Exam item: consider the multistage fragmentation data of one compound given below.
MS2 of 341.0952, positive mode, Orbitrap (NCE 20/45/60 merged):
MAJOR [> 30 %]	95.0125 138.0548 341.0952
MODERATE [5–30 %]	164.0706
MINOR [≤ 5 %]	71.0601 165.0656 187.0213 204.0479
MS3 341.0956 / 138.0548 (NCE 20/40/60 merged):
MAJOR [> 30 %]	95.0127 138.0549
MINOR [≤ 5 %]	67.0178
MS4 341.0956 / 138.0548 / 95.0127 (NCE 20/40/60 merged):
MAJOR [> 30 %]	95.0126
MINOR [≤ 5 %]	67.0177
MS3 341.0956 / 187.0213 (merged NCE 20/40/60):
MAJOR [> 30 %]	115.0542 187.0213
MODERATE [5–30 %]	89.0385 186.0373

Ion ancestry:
C18H17N2O3S+, minus C11H9NOS gives C7H8NO2+, minus C2H5N gives C5H3O2+
C18H17N2O3S+, minus C7H10N2O2 gives C11H7OS+
Question: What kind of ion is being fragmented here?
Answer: [M+H]+
Question: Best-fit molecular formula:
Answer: C18H16N2O3S
Question: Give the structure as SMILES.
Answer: O=C(c1ccco1)N1CCN(c2csc3ccccc3c2=O)CC1
